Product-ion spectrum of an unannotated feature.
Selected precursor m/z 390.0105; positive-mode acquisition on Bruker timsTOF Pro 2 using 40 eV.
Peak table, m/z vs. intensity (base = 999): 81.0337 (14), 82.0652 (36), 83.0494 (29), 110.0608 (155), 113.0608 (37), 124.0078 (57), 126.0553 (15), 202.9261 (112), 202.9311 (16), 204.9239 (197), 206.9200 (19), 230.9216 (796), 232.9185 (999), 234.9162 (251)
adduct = [M+H]+
formula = C15H17BrClNO4
rdbe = 7
groups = carboxylic acid, amide, methoxy, benzene ring, pyrrolidine, aryl chloride, aryl bromide
smiles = COCC1(C(=O)O)CCN(C(=O)c2cc(C)c(Br)c(Cl)c2)C1
